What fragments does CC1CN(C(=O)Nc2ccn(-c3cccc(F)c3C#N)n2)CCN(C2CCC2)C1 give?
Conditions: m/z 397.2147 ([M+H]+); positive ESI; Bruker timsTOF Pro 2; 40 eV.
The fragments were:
<mz_array>84.081 86.097 98.097 100.113 112.113 114.129 115.123 127.124 140.144 153.103 167.155 169.171 195.150 229.053</mz_array>
<intensity_array>112 30 68 80 45 25 25 60 21 102 31 1000 52 541</intensity_array>
<assignment>"C5H10N+" "C5H12N+" "C6H12N+" "C6H14N+" "C7H14N+" "C7H16N+" "C6H15N2+" "C7H15N2+" "C9H18N+" "C8H13N2O+" "C10H19N2+" "C10H21N2+" "C11H19N2O+" "C11H6FN4O+"</assignment>
